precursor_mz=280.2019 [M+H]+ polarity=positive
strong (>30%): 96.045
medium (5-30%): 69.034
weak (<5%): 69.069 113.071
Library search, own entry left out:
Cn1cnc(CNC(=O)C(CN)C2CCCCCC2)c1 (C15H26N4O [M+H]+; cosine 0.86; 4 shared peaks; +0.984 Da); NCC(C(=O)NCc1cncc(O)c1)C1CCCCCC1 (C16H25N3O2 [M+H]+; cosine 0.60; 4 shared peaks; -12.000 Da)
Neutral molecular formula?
C15H25N3O2
Groups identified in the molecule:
urea
Proposed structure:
C1(NC(=O)NCc2ncoc2C)CCCCC1C(C)C
Instrument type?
Bruker timsTOF Pro 2
CE:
40 eV
Collision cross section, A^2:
169.8
